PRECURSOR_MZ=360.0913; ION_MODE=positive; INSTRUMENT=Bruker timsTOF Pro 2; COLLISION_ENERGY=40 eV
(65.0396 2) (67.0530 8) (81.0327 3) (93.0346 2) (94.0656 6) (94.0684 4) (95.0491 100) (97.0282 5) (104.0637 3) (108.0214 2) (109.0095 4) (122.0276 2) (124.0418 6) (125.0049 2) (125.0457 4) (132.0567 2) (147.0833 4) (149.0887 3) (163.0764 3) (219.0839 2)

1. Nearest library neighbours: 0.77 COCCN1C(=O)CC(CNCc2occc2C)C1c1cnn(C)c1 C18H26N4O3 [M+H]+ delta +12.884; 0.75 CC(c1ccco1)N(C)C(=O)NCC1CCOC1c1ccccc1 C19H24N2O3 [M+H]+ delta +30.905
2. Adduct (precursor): [M+H-NH3]+
3. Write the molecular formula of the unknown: C18H20N2O5S
4. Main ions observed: 163.0764 C10H11O2+; 97.0282 C5H5O2+; 95.0491 C6H7O+; 94.0656 C6H8N+; 67.0530 C5H7+
5. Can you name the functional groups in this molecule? amide; sulfone; benzene ring; furan
6. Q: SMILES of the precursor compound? c1ccccc1S(=O)(=O)Cc1ccc(C(=O)NC2CCCC2C(N)=O)o1
